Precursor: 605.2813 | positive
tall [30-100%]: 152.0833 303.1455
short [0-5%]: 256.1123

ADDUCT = [2M+H]+
FORMULA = C15H18N4O3
FRAGMENTS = 303.1455 C15H19N4O3+; 152.0833 C7H10N3O+
SMILES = Cc1nn(C)c(C)c1NC(=O)NCc1cccc(C(=O)O)c1
NAME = 3-({[(1,3,5-trimethyl-1H-pyrazol-4-yl)carbamoyl]amino}methyl)benzoic acid
INSTRUMENT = Bruker timsTOF Pro 2
COLLISION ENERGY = stepped 20/40/60 eV
CCS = 236.4
